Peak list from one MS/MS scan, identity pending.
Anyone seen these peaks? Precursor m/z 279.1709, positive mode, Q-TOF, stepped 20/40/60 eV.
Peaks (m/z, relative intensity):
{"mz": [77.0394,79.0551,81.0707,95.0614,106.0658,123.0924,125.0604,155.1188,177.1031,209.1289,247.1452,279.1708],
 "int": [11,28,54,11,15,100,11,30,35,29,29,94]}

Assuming [M+H]+, subtracting the adduct gives 279.1709 - 1.0073 = 278.1636 Da for the neutral.
Against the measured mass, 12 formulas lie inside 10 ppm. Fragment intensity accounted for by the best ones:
C15H22N2O3 +2.1 ppm, 100%
C9H23N6O2P +5.8 ppm, 92%
C8H19FN8O2 +7.6 ppm, 92%
Result: C15H22N2O3 explains the most MS/MS signal at +2.1 ppm, RDBE 6.
Consistent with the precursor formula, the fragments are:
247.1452 C14H19N2O2+, loss of methanol (CH4O)
177.1031 C10H13N2O+, loss of C5H10O2
155.1188 C8H15N2O+, loss of C7H8O2
123.0924 C7H11N2+, loss of C8H12O3
81.0707 C6H9+, loss of C9H14N2O3
Which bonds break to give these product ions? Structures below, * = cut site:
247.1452 *CC1(c2noc(C3CC34CCOC4)n2)CCCC1
81.0707 *CC1(*)CCCC1
Spectrum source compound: COCC1(c2noc(C3CC34CCOC4)n2)CCCC1, C15H22N2O3.
